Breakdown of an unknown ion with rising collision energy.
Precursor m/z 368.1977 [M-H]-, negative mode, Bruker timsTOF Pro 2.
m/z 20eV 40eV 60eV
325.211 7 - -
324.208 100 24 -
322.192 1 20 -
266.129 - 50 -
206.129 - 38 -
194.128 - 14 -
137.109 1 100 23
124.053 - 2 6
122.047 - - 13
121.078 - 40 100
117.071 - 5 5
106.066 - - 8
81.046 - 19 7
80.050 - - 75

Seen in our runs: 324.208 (C20H26N3O-) tops the low-energy scan, 121.078 (C7H9N2-) tops the high-energy scan.
Question: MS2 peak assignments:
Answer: 324.208 C20H26N3O-; 322.192 C20H24N3O-; 266.129 C16H16N3O-; 206.129 C11H16N3O-; 194.128 C10H16N3O-; 137.109 C8H13N2-; 122.047 C6H6N2O-; 121.078 C7H9N2-
Question: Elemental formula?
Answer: C21H27N3O3
Question: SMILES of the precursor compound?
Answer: C1CC(C(=O)O)(c2ccccc2)CCN1C(=O)c1cc(C)n(C(C)(C)C)n1
